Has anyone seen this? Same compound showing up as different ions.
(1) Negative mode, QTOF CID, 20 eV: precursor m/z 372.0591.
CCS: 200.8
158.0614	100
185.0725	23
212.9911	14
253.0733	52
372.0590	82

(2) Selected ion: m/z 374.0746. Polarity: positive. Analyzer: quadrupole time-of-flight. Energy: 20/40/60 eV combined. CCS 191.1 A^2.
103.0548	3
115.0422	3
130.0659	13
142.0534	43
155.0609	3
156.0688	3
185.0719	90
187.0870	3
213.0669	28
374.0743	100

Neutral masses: 373.0664 from 372.0591 as [M-H]-; 373.0673 from 374.0746 as [M+H]+.
formula: C16H15N5O2S2
fragments: from the [M-H]- precursor, 185.0725 C11H9N2O-
smiles: CCSc1nnc(NC(=O)c2nn(-c3cccc(C)c3)ccc2=O)s1
name: N-[5-(ethylsulfanyl)-1,3,4-thiadiazol-2-yl]-1-(3-methylphenyl)-4-oxo-1,4-dihydropyridazine-3-carboxamide
